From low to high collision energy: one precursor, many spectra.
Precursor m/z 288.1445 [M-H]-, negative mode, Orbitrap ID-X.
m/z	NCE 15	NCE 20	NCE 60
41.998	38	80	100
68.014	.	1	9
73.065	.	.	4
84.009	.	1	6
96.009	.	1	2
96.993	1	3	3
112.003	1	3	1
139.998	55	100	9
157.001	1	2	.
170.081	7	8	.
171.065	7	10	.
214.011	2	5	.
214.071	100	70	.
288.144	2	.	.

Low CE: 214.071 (C9H12NO5-) most intense. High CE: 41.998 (CNO-) most intense.
Empirical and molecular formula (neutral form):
C13H23NO6
Likely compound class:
Organic acids and derivatives / Carboxylic acids and derivatives
Translate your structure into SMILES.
CC(C)(C)OC(=O)NC(CC(=O)O)C(=O)OC(C)(C)C
Title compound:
Boc-d-asp-otbu
